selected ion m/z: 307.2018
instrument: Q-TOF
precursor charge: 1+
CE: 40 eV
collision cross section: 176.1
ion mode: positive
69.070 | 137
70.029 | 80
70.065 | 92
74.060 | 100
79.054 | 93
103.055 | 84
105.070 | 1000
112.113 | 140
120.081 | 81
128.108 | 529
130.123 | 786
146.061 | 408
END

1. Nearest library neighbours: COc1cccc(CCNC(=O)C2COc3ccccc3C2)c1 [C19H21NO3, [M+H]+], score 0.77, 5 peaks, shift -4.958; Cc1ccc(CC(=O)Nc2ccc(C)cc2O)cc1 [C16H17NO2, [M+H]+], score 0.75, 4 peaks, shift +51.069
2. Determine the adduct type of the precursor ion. [M+H]+
3. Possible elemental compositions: C17H26N2O3 (+0.6 ppm), C10H26N8OS (-1.6 ppm), C14H27FN2O4 (-3.1 ppm); 14 CHNOPSFCl formulas within 10 ppm
4. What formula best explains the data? C17H26N2O3
5. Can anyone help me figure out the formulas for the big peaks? 146.061 C9H8NO+; 130.123 C7H16NO+; 128.108 C7H14NO+; 112.113 C7H14N+; 105.070 C8H9+; 79.054 C6H7+; 74.060 C3H8NO+; 69.070 C5H9+
6. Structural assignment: CCC1(C)CN(C(=O)NCc2cccc(COC)c2)CCO1
